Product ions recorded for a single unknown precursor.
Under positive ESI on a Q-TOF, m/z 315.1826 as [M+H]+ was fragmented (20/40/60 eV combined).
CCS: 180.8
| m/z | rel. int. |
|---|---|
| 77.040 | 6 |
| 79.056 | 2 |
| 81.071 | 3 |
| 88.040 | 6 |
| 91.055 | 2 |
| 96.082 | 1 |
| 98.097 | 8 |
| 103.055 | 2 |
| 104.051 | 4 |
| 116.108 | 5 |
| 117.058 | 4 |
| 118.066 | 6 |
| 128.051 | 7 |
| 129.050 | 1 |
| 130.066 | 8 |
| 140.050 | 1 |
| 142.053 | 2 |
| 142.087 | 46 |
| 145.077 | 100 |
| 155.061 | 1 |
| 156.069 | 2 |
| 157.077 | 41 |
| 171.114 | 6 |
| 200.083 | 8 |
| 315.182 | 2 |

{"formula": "C17H22N4O2", "smiles": "O=C(NCc1cnn(-c2ccccc2)c1)N1CCCC(CO)C1", "name": "3-(hydroxymethyl)-N-[(1-phenyl-1H-pyrazol-4-yl)methyl]piperidine-1-carboxamide"}
